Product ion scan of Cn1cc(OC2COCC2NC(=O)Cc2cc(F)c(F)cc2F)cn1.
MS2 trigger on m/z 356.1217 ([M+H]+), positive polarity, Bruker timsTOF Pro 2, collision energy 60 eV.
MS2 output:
145.0266, 100 (C7H4F3+); 99.0558, 11 (C4H7N2O+); 111.0560, 11; 125.0210, 6; 94.0660, 3; 80.0501, 2
Ion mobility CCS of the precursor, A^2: 171.4
